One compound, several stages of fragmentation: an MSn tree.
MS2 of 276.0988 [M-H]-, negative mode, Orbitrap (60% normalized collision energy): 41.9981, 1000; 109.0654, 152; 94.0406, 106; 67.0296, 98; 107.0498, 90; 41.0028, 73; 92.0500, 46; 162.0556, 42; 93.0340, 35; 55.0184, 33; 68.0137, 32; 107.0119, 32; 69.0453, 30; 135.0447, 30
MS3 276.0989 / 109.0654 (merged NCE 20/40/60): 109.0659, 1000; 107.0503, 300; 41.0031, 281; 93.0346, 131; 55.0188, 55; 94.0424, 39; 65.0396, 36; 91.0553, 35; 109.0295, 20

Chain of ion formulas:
C13H14N3O4-, minus C6H5N3O3 gives C7H9O-
- Composition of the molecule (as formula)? C13H15N3O4
- Assigned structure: Cc1oc(C)c(C(=O)Nc2cnn(CC(=O)O)c2)c1C
